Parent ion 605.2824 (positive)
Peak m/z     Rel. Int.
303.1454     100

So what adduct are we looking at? [2M+H]+
Top-ranked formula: C15H18N4O3
Interpreted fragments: 303.1454 C15H19N4O3+
Which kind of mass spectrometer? Bruker timsTOF Pro 2
Collision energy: 20 eV
CCS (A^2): 232.2
